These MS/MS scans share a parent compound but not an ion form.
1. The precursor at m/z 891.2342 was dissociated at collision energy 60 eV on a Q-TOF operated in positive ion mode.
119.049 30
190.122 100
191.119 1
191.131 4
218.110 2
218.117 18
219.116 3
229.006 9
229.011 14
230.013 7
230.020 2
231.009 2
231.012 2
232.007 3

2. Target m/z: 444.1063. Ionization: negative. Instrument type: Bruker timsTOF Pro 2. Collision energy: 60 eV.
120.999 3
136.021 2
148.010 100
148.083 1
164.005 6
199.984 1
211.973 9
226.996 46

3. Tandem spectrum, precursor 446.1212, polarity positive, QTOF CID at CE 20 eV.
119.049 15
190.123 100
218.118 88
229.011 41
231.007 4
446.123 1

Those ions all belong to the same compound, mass 445.1135 from 891.2342 as [2M+H]+; 445.1136 from 444.1063 as [M-H]-; 445.1139 from 446.1212 as [M+H]+.
formula	C21H23N3O4S2
fragments	from the [M-H]- precursor, 226.996 C8H7N2O2S2-, 211.973 C7H4N2O2S2-, 148.010 C7H4N2S-
smiles	Cc1cccc(C(=O)NC(C(=O)Nc2nc3ccc(S(C)(=O)=O)cc3s2)C(C)C)c1
